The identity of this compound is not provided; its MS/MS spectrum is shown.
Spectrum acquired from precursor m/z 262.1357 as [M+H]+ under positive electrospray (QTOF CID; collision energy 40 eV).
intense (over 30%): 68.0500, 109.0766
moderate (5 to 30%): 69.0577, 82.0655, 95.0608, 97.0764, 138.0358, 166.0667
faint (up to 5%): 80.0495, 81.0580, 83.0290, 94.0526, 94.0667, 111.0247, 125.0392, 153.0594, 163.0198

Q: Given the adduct [M+H]+, what is the neutral mass? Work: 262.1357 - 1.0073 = 261.1284 Da.
Elemental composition C14H16FN3O (+2.6 ppm, RDBE 8), picked from 12 formulas within 10 ppm.
My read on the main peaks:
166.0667 C9H9FNO+, loss of C5H8N2
138.0358 C7H5FNO+, loss of C7H12N2
97.0764 C5H9N2+, loss of C9H8FNO
95.0608 C5H7N2+, loss of C9H10FNO
80.0495 C5H6N+, loss of C9H11FN2O
Here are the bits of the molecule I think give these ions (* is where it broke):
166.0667 *CN1CCOc2cc(F)ccc21
97.0764 *c1cn(C)nc1C
95.0608 *c1cn(C)nc1C
Final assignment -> 4-[(1,3-dimethyl-1H-pyrazol-4-yl)methyl]-7-fluoro-3,4-dihydro-2H-1,4-benzoxazine, C14H16FN3O, c1(F)ccc2c(c1)OCCN2Cc1cn(C)nc1C
